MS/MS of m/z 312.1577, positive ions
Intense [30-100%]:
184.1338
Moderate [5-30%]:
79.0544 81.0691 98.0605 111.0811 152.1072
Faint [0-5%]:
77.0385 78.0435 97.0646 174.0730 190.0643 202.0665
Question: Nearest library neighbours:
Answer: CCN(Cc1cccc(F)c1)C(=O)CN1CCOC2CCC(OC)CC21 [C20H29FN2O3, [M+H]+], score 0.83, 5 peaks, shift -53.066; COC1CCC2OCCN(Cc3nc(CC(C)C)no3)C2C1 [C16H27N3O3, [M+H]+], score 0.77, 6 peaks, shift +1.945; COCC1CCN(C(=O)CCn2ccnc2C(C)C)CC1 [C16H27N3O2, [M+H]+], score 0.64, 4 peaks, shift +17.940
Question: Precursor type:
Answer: [M+Na]+
Question: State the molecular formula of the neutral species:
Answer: C17H23NO3
Question: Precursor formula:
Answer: C17H23NNaO3+
Question: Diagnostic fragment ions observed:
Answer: 77.0385 = phenyl
Question: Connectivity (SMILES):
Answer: O=C(NCC(O)COCC1CC1)C1CC1c1ccccc1
Question: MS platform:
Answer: Bruker timsTOF Pro 2
Question: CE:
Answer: 40 eV
Question: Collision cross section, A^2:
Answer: 182.7
